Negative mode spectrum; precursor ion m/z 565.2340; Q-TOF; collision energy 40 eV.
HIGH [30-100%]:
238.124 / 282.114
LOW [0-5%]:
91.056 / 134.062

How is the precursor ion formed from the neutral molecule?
[2M-H]-
Monoisotopic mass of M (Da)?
283.1208
Deduce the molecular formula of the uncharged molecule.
C17H17NO3
Compound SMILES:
Cc1ccccc1C(=O)NCCc1cccc(C(=O)O)c1
Can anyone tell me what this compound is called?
3-{2-[(2-methylphenyl)formamido]ethyl}benzoic acid
